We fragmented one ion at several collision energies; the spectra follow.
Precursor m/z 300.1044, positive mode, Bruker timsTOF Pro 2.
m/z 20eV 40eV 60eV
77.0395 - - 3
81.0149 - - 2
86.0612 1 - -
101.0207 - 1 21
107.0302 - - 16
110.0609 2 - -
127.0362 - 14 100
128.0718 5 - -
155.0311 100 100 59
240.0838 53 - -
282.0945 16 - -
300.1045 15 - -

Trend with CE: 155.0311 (C8H5F2O+) dominant early, 127.0362 (C7H5F2+) dominant late.
Q: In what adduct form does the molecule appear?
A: [M+H]+
Q: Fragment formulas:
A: 282.0945 C14H14F2NO3+; 240.0838 C12H12F2NO2+; 155.0311 C8H5F2O+; 127.0362 C7H5F2+
Q: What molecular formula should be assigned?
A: C14H15F2NO4
Q: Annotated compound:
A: 2-[4-(2,5-difluoro-4-methylbenzoyl)morpholin-2-yl]acetic acid
Q: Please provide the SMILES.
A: Cc1cc(F)c(C(=O)N2CCOC(CC(=O)O)C2)cc1F
